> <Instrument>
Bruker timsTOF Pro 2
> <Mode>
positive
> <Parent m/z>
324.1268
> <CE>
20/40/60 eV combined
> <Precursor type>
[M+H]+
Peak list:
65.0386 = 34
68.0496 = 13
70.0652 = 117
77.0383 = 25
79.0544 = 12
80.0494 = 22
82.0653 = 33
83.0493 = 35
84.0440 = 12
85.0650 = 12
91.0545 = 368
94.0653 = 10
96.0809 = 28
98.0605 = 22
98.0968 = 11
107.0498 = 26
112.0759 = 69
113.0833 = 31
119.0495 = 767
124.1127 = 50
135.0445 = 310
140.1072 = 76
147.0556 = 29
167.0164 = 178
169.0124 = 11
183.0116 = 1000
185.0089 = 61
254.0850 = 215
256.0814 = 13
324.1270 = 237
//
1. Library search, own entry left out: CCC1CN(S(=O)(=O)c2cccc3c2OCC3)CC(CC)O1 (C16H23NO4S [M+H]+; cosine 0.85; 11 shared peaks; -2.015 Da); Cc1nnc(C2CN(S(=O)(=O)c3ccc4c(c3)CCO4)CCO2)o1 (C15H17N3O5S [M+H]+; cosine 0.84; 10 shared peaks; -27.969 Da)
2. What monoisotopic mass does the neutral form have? 323.1191
3. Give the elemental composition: C16H21NO4S
4. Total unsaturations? 7
5. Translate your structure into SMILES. O=S(=O)(c1ccc2c(c1)CCO2)N(CC1CCOC1)C1CC1
